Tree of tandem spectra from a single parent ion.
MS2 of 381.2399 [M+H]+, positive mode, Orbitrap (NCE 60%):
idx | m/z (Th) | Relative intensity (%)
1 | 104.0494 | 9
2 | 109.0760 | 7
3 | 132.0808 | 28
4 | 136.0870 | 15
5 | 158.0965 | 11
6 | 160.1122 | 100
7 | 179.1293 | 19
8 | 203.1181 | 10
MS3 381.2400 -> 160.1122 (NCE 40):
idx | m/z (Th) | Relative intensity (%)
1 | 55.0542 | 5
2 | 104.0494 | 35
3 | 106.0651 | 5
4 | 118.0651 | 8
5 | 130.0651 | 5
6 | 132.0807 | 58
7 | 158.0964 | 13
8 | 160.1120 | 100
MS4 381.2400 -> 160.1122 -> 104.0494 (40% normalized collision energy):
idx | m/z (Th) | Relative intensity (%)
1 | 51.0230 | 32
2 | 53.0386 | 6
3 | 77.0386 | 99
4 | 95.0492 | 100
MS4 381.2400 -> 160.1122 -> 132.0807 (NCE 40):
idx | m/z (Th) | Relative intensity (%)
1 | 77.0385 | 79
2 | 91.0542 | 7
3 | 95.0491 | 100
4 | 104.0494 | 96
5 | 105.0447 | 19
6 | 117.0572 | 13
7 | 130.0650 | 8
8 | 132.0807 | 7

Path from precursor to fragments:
C21H29N6O+ -(C10H15N5O)-> C11H14N+ -(C4H8)-> C7H6N+
C21H29N6O+ -(C10H15N5O)-> C11H14N+ -(C2H4)-> C9H10N+
- What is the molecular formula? C21H28N6O
- Resolved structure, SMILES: Cc1nccc(N2CCN(C(=O)NC3CCCN(c4ccccc4)C3)CC2)n1
